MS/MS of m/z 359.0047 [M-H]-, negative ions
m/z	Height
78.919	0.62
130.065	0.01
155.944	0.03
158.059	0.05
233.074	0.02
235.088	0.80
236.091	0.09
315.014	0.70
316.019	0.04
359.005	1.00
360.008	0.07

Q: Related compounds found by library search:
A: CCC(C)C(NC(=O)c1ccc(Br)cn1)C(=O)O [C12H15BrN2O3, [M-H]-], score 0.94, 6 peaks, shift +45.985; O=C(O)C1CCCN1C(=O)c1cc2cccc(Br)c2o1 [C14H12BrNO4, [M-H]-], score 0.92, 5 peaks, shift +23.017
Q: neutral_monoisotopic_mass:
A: 360.0110
Q: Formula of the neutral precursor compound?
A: C16H13BrN2O3
Q: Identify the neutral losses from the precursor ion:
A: CO2 (carbon dioxide) to 315.014
Q: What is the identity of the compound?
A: 2-(5-bromopyridine-3-carbonyl)-1,2,3,4-tetrahydroisoquinoline-3-carboxylic acid
Q: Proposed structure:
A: O=C(O)C1Cc2ccccc2CN1C(=O)c1cncc(Br)c1
Q: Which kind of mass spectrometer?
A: Bruker timsTOF Pro 2
Q: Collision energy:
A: 20 eV
Q: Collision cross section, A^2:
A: 175.9
